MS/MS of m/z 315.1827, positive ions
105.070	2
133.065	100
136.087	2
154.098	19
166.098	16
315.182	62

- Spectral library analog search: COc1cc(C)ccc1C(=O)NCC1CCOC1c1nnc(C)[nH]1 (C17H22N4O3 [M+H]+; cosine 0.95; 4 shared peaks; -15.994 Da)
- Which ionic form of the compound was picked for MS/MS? [M+H]+
- Molecule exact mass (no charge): 314.1743
- Formula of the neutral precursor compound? C17H22N4O2
- Hydrogen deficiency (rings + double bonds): 9
- Structure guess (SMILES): c1cc(C)cc(C)c1C(=O)NCC1CCOC1c1nnc(C)[nH]1
- Instrument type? Bruker timsTOF Pro 2
- Collision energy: 20 eV
- CCS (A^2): 177.6
